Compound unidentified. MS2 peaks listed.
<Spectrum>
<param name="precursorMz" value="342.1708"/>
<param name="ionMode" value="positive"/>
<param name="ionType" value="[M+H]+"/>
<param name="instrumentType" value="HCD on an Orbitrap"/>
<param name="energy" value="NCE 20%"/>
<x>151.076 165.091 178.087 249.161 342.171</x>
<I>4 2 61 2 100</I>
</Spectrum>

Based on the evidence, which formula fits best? C20H23NO4. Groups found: phenol; methoxy; tertiary amine; benzene ring. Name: (+)-Corypalmine. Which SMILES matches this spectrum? COc1cc2c(cc1O)CCN1Cc3c(ccc(OC)c3OC)CC21.
